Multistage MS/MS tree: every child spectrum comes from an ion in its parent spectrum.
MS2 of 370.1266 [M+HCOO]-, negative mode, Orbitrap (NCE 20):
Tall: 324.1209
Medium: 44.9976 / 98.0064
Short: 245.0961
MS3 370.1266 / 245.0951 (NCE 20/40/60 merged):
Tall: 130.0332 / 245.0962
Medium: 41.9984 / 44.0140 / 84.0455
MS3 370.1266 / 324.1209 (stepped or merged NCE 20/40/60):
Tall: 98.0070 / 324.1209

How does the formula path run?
C16H24N3O3S2-, minus CH2O2 gives C15H22N3OS2-
Q: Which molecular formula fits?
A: C15H23N3OS2
Q: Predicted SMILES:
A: C1CC(N2CCC(CNC(=O)Nc3cccs3)CC2)CS1
